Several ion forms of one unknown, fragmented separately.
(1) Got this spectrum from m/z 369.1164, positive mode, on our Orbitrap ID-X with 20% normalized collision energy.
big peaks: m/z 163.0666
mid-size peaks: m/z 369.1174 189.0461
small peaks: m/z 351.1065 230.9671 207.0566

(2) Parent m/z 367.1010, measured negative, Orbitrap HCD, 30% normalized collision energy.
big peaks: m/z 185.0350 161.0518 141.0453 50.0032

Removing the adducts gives 368.1091 from 369.1164 as [M+H]+, 368.1083 from 367.1010 as [M-H]-.
Question: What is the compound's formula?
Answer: C19H14F2N4O2
Question: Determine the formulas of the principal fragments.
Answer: from the [M+H]+ precursor, 351.1065 C19H13F2N4O+, 207.0566 C10H8FN2O2+, 189.0461 C10H6FN2O+, 163.0666 C9H8FN2+
Question: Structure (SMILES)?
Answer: C=CC(=O)Nc1cc(NC(=O)c2cnn(-c3ccccc3F)c2)ccc1F
